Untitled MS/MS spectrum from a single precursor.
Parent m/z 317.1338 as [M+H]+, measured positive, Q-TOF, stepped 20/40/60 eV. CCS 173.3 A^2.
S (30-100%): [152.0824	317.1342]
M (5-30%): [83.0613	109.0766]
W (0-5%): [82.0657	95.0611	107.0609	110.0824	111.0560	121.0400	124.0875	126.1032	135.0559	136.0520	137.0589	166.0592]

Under [M+H]+, neutral M equals 317.1338 - 1.0073 = 316.1265 Da.
formula_candidates=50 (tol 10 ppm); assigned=C12H15F3N6O; error=+1.8 ppm; rdbe=7
Key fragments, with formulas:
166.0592 C5H7F3N3+, loss of C7H9N3O
152.0824 C7H10N3O+, loss of C5H6F3N3
124.0875 C6H10N3+, loss of C6H6F3N3O
109.0766 C6H9N2+, loss of C6H7F3N4O
83.0613 C4H7N2+, loss of C8H9F3N4O
Substructure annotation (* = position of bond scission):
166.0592 *Nc1cnn(CC(F)(F)F)c1
152.0824 *C(=O)Nc1c(C)nn(C)c1C
124.0875 *Nc1c(C)nn(C)c1C
109.0766 *c1c(C)nn(C)c1C
Result: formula C12H15F3N6O, SMILES Cc1nn(C)c(C)c1NC(=O)Nc1cnn(CC(F)(F)F)c1
